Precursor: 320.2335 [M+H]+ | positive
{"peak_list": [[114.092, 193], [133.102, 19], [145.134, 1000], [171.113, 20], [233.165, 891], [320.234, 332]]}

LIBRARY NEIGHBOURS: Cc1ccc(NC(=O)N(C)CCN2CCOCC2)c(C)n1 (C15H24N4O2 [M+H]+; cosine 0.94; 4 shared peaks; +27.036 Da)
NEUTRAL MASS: 319.2260
CANDIDATE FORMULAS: C18H29N3O2 (+0.8 ppm), C11H29N9S (-1.4 ppm), C14H25N9 (+9.2 ppm), C15H33N3O2S (-9.8 ppm); 10 CHNOPSFCl formulas within 10 ppm
FORMULA: C18H29N3O2
RDBE: 6
SMILES: Cc1cc(C)cc(CCNC(=O)N(C)CCN2CCOCC2)c1
NAME: 1-[2-(3,5-dimethylphenyl)ethyl]-3-methyl-3-[2-(morpholin-4-yl)ethyl]urea
INSTRUMENT: Bruker timsTOF Pro 2
COLLISION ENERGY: 20 eV
CCS: 177.3
